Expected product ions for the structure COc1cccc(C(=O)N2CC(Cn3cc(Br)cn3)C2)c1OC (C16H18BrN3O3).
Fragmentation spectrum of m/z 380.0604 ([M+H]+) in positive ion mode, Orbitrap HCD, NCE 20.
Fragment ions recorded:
165.0546	44
216.9972	40
234.1125	3
365.0371	2
380.0603	100
